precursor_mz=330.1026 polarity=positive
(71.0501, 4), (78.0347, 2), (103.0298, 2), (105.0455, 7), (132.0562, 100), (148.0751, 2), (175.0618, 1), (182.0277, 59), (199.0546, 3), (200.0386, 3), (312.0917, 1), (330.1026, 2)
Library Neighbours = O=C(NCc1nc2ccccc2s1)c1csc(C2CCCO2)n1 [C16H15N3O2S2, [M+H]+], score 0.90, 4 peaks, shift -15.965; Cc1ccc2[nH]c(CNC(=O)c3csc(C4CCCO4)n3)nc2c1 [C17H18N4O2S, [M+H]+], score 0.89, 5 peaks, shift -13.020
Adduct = [M+H]+
Neutral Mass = 329.0946
Formula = C15H15N5O2S
Smiles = O=C(NCc1nc2ncccc2[nH]1)c1csc(C2CCCO2)n1
Instrument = Bruker timsTOF Pro 2
Collision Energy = 40 eV
Ccs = 184.0
